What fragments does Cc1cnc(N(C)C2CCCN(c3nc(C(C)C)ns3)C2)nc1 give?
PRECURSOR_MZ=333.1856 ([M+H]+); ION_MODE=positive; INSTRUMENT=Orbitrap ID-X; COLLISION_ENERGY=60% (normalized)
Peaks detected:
strong (>30%): 85.0519 109.0759 [C6H9N2+] 114.0371 141.0480 [C6H9N2S+] 156.0589 [C6H10N3S+] 210.1062 [C10H16N3S+] 232.1560
medium (5-30%): 148.0868 [C8H10N3+]
